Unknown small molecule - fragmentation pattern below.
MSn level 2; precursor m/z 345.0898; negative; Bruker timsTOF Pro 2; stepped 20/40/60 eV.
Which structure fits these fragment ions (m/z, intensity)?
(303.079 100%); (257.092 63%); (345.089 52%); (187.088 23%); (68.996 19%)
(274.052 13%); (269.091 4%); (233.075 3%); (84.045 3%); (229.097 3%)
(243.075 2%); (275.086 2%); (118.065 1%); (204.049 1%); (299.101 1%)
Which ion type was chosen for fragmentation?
[M-H]-
Which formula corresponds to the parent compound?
C15H17F3N2O2S
What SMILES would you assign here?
CC(=O)N1CSCC1C(=O)NC(C)(c1ccccc1)C(F)(F)F
Identify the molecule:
3-acetyl-N-(1,1,1-trifluoro-2-phenylpropan-2-yl)-1,3-thiazolidine-4-carboxamide
